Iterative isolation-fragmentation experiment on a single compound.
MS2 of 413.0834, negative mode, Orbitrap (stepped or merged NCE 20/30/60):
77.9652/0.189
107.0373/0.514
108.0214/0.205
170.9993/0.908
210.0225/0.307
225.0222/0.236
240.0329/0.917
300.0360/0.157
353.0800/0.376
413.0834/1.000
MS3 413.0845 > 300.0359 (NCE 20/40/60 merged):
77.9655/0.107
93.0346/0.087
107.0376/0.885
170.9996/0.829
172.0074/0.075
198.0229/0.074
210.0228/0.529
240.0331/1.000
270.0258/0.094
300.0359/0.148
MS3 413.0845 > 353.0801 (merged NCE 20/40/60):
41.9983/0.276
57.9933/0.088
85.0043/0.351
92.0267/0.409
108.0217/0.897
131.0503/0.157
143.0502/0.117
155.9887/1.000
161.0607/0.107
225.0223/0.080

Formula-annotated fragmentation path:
C17H21N2O6S2- -(C5H7NO2)-> C12H14NO4S2-
C17H21N2O6S2- -(C2H4S)-> C15H17N2O6S-
{"adduct": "[M-H]-", "formula": "C17H22N2O6S2", "name": "Apratastat", "smiles": "CC1(C)SCCN(S(=O)(=O)c2ccc(OCC#CCO)cc2)C1C(=O)NO"}
